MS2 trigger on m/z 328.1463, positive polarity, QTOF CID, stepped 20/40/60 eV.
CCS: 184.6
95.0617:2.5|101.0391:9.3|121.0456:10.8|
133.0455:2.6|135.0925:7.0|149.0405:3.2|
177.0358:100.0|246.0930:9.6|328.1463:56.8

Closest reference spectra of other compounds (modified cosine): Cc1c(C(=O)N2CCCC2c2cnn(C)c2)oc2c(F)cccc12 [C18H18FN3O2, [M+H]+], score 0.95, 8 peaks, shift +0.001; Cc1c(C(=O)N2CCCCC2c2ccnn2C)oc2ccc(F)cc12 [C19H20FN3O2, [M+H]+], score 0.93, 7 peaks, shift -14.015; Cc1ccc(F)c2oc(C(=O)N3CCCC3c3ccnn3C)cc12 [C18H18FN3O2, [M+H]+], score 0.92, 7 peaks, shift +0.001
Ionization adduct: [M+H]+
Anyone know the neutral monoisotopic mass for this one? 327.1383
Formulas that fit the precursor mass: C9H20F2N7O2P (+1.9 ppm), C18H18FN3O2 (+2.2 ppm), C10H25N5O3S2 (-2.6 ppm), C10H19F6N3O2 (+2.7 ppm), C14H27Cl2NO3 (+6.8 ppm); 41 CHNOPSFCl formulas within 10 ppm
Which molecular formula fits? C18H18FN3O2
Elemental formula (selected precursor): C18H19FN3O2+
What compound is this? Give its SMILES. c1(C2CCCN2C(=O)c2oc3ccc(F)cc3c2C)cnn(C)c1
